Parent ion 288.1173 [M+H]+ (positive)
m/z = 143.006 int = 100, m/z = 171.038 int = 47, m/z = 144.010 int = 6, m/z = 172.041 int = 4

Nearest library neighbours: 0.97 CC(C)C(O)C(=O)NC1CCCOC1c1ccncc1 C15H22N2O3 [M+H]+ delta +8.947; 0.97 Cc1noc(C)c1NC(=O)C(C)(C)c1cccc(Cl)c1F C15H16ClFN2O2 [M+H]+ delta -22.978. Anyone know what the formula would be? C14H19ClFNO2. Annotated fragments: 171.038 C9H9ClF+. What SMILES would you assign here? CC(CCO)NC(=O)C(C)(C)c1ccc(Cl)cc1F. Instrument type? Bruker timsTOF Pro 2. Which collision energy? 40 eV. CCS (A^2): 163.2.
